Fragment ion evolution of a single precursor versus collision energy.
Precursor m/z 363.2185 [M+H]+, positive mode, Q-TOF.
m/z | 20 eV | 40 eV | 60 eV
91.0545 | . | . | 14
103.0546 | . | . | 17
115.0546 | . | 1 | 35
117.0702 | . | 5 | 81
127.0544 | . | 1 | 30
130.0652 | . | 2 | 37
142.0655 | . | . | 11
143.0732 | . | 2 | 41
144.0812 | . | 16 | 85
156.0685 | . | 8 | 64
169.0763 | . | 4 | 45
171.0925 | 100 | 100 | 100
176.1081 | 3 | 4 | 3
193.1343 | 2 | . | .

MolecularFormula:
C22H26N4O
Structural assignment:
CC(NCc1cccc(N2CCOCC2)c1)c1ccc(-n2ccnc2)cc1
